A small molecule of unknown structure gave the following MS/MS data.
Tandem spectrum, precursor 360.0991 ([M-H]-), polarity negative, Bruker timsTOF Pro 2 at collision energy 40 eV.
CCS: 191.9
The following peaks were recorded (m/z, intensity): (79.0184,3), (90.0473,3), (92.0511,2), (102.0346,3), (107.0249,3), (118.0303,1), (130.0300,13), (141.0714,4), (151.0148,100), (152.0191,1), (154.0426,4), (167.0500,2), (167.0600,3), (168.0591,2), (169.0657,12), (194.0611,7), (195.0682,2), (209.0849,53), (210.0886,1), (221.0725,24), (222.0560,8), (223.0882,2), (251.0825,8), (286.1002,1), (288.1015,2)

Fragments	209.0849 C14H11NO-, 194.0611 C13H8NO-, 151.0148 C6H3N2O3-, 130.0300 C8H4NO-, 107.0249 C5H3N2O-
Formula	C20H15N3O4
Smiles	O=C(Nc1ccccc1)c1cccc(Cn2nc(-c3ccco3)oc2=O)c1
